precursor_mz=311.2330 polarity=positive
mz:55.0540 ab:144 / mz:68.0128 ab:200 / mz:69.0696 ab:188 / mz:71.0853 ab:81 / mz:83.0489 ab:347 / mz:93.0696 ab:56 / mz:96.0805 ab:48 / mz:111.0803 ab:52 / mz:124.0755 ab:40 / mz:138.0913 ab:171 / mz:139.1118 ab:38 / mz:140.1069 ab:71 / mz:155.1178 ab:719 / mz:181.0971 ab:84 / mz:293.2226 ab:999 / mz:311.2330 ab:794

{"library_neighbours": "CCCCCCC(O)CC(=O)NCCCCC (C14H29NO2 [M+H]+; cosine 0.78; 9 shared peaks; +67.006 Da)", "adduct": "[M+H]+", "formula": "C17H30N2O3", "precursor_ion": "C17H31N2O3+", "fragments": "293.2226 C17H29N2O2+; 181.0971 C9H13N2O2+; 155.1178 C8H15N2O+; 138.0913 C8H12NO+; 83.0489 C5H7O+; 69.0696 C5H9+; 68.0128 C3H2NO+; 55.0540 C4H7+", "smiles": "C1(=O)C=C(NNC(=O)CCC(O)CCCCC)CC(C)(C)C1", "instrument": "Orbitrap ID-X", "collision_energy": "NCE 20/30/60 merged"}
